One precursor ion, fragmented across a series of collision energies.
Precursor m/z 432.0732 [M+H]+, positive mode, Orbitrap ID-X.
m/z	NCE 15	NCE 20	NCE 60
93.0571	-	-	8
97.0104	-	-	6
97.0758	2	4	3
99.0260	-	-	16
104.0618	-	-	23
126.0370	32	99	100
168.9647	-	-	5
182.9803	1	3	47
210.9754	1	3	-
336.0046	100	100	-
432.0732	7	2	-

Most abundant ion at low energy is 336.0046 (C15H15BrNOS+); at high energy it is 126.0370 (C6H8NS+).
- What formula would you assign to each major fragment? 336.0046 C15H15BrNOS+; 182.9803 C8H8Br+; 126.0370 C6H8NS+; 104.0618 C8H8+; 99.0260 C5H7S+
- Give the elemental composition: C20H22BrN3OS
- Structure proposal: Cc1cc(C)n(C(CNC(=O)CCc2ccccc2Br)c2cccs2)n1
